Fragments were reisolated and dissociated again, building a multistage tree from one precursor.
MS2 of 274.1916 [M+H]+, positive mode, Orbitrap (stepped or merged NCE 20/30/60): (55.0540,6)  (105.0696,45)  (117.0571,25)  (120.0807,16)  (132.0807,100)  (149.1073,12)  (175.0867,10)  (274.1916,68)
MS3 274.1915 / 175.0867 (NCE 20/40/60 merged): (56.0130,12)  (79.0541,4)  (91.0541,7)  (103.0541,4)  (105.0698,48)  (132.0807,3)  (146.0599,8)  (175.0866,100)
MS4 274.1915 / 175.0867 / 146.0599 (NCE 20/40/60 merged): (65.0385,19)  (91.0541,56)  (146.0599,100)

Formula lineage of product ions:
C16H24N3O+, minus C6H13N gives C10H11N2O+, minus CH3N gives C9H8NO+
Elemental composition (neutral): C16H23N3O. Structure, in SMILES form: C(=O)(NCc1ccc2c(c1)CNC2)NC1CCCCC1.
